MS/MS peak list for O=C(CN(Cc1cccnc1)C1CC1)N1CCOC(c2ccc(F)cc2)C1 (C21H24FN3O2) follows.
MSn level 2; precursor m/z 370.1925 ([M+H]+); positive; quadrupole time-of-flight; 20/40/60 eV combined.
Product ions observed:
370.193 999 C21H25FN3O2+
92.050 793
161.108 597 C10H13N2+
120.081 109
132.081 76 C9H10N+
277.136 72 C15H18FN2O2+
70.066 66 C4H8N+
94.066 55
130.066 48 C9H8N+
117.058 44 C8H7N+
182.098 44 C10H13FNO+
278.143 42 C15H19FN2O2+
163.123 37 C10H15N2+
65.039 26
134.097 24 C9H12N+
194.098 23 C11H13FNO+
CCS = 190.6
